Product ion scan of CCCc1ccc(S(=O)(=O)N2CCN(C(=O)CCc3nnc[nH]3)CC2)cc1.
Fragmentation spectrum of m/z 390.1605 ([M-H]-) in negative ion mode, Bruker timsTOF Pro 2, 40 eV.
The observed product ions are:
mass/charge | Int. (%)
267.1171 | 100
183.0489 | 36
122.0360 | 28
198.0596 | 21
165.0794 | 18
156.1029 | 8
Ion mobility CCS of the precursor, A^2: 198.0
